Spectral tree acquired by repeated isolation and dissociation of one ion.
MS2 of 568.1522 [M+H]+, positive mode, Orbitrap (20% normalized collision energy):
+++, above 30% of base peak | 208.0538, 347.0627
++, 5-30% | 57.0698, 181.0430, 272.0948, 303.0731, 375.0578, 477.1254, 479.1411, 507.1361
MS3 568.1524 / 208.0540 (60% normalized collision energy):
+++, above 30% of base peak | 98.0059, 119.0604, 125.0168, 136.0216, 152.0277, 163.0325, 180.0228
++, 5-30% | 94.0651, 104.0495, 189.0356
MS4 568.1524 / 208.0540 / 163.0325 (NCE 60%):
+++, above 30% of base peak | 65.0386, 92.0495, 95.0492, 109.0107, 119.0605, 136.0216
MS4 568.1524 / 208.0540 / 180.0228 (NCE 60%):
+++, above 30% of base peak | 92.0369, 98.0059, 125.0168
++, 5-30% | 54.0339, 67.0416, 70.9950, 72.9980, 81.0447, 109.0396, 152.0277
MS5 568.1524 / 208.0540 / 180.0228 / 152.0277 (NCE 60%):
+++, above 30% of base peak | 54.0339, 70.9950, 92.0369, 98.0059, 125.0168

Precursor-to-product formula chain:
C23H30N5O8S2+, minus C14H20N2O7S gives C9H10N3OS+, minus CH3NO gives C8H7N2S+
C23H30N5O8S2+, minus C14H20N2O7S gives C9H10N3OS+, minus C2H4 gives C7H6N3OS+, minus CO gives C6H6N3S+
- Composition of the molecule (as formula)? C23H29N5O8S2
- What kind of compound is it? Organoheterocyclic compounds > Lactams > Beta lactams
- Assigned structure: CCC=C(C(=O)NC1C(=O)N2C(C(=O)OCOC(=O)C(C)(C)C)=C(COC(N)=O)CSC12)c1csc(N)n1
- Identified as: Cefcapene pivoxil
